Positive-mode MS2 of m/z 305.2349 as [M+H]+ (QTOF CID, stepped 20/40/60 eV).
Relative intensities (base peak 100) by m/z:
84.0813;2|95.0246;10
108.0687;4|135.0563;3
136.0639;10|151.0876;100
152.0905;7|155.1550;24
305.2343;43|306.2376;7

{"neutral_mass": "304.2263", "precursor_ion": "C17H29N4O+", "fragments": "155.1550 C9H19N2+; 151.0876 C8H11N2O+; 136.0639 C7H8N2O+", "formula": "C17H28N4O", "rdbe": "6", "groups": "amide; tertiary amine; pyrazole", "smiles": "C1C(C)CN(C(=O)c2c[nH]nc2C(C)(C)C)CCN1C1CC1"}
